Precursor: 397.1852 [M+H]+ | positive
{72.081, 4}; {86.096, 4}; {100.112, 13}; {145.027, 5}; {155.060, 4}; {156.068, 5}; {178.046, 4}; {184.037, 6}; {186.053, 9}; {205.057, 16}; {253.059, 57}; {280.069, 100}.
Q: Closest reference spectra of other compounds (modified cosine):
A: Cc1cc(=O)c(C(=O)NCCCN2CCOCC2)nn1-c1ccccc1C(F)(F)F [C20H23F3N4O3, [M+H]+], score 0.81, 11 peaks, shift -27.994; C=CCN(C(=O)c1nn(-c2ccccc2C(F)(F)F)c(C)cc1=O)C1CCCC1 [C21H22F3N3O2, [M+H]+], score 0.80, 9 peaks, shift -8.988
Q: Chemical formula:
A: C19H23F3N4O2
Q: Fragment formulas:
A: 280.069 C13H9F3N3O+, 253.059 C12H8F3N2O+, 205.057 C11H7F2N2+, 145.027 C7H4F3+, 100.112 C6H14N+
Q: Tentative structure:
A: CCN(CC)CCNC(=O)c1nn(-c2ccccc2C(F)(F)F)c(C)cc1=O
Q: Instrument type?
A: Bruker timsTOF Pro 2
Q: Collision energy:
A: 60 eV
Q: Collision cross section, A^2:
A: 190.1
